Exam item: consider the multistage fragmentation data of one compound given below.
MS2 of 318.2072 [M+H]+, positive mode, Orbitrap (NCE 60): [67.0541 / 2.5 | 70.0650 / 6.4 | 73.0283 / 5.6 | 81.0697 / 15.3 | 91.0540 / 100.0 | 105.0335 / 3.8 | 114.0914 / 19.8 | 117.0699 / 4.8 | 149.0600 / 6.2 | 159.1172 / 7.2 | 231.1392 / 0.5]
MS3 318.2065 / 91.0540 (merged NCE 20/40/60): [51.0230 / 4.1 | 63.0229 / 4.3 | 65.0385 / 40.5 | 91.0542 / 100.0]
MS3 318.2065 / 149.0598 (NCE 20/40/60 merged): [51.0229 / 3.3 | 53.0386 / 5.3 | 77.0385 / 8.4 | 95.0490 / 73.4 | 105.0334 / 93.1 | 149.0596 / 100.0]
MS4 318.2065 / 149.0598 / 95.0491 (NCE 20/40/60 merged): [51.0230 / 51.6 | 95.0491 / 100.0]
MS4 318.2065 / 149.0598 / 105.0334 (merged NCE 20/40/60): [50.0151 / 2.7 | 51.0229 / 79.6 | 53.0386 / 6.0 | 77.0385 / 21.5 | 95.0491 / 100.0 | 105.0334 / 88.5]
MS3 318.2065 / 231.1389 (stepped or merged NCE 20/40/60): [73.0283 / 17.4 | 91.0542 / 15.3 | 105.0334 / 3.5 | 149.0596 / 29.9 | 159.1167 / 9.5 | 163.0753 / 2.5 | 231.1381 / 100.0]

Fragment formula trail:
C19H28NO3+, minus C12H21NO3 gives C7H7+
C19H28NO3+, minus C10H19NO gives C9H9O2+, minus C3H2O gives C6H7O+
C19H28NO3+, minus C10H19NO gives C9H9O2+, minus C2H4O gives C7H5O+
C19H28NO3+, minus C4H9NO gives C15H19O2+
Suggest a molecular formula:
C19H27NO3
To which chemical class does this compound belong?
Organoheterocyclic compounds > Oxazinanes > Morpholines
Give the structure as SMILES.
O=C(OCCN1CCOCC1)C1(c2ccccc2)CCCCC1
